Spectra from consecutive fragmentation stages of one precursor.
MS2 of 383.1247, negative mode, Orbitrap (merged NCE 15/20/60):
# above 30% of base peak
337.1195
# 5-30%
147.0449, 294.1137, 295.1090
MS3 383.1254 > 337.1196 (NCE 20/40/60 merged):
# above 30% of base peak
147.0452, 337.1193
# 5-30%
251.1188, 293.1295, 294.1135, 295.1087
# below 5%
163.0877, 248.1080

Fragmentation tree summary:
C20H19N2O6- -(CH2O2)-> C19H17N2O4-
Adduct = [M+HCOO]-
Formula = C19H18N2O4
Smiles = CCC(=O)Nc1ccc(NC(=O)CC2OC(=O)c3ccccc32)cc1
